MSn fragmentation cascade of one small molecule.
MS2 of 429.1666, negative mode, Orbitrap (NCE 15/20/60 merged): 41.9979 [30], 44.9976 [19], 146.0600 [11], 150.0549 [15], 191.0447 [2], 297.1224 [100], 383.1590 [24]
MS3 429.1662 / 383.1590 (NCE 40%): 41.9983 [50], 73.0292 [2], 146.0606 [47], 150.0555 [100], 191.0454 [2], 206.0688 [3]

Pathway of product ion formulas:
C22H25N2O7-, minus CH2O2 gives C21H23N2O5-
Precursor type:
[M+HCOO]-
Which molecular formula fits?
C21H24N2O5
What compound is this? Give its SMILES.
O(C)c1ccc(C(=O)NC(Cc2ccccc2)C(=O)NCCC(=O)OC)cc1
